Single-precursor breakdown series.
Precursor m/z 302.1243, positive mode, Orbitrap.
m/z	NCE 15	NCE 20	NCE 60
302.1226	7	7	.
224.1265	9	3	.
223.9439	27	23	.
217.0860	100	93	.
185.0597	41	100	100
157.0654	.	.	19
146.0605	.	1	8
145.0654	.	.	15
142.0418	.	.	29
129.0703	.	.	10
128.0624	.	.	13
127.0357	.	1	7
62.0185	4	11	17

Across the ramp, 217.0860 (C13H13O3+) is the base peak at the low end and 185.0597 (C12H9O2+) at the high end.
{"adduct": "[M+H]+", "fragments": "217.0860 C13H13O3+, 185.0597 C12H9O2+, 157.0654 C11H9O+, 128.0624 C10H8+", "formula": "C14H15N5O3", "smiles": "COC(=O)C1=C(C)Nc2nnnn2C1c1cccc(OC)c1", "name": "methyl 7-(3-methoxyphenyl)-5-methyl-4,7-dihydrotetrazolo[1,5-a]pyrimidine-6-carboxylate"}
